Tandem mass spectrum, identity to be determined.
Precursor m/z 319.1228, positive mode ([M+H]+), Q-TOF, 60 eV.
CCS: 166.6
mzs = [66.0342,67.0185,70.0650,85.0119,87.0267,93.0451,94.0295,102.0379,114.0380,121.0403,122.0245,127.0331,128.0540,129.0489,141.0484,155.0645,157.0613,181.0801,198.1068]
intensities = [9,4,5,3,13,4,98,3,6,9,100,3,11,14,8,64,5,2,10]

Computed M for [M+H]+: 319.1228 - 1.0073 = 318.1155
Got 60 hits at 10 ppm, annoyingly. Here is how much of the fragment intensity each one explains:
C15H18N4O2S +1.5 ppm, 99%
C12H19FN4O3S -2.1 ppm, 100%
C13H23N2O3PS -3.7 ppm, 100%
C14H23ClN2O2S -4.3 ppm, 99%
Candidate C15H18N4O2S preferred (+1.5 ppm, RDBE 9); candidates such as C12H19FN4O3S achieve the same coverage only with more heteroatom kinds.
MS2 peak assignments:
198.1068 C9H16N3S+, loss of C6H3NO2
155.0645 C7H11N2S+, loss of C8H8N2O2
129.0489 C5H9N2S+, loss of C10H10N2O2
122.0245 C6H4NO2+, loss of C9H15N3S
121.0403 C6H5N2O+, loss of C9H14N2OS
94.0295 C5H4NO+, loss of C10H15N3OS
66.0342 C4H4N+, loss of C11H15N3O2S
Parts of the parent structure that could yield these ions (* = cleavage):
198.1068 *N1CCN(c2nc(C)c(C)s2)CC1
129.0489 *N(*)c1nc(C)c(C)s1
122.0245 *C(=O)c1cccnc1O
94.0295 *c1cccnc1O
What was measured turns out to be c1ccc(C(=O)N2CCN(c3nc(C)c(C)s3)CC2)c(O)n1, i.e. C15H18N4O2S.
